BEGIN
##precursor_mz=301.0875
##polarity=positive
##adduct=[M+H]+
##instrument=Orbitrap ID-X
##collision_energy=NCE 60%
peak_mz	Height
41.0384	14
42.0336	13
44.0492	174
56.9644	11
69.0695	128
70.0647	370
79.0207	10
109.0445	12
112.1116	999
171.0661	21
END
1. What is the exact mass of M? 300.0796
2. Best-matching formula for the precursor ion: C14H19Cl2N2O+
3. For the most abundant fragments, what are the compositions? 112.1116 C7H14N+, 70.0647 C4H8N+, 44.0492 C2H6N+
4. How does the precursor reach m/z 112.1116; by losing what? C7H5Cl2NO
5. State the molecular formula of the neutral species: C14H18Cl2N2O
6. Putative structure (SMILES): CC1CCN(CC(=O)Nc2cc(Cl)ccc2Cl)CC1
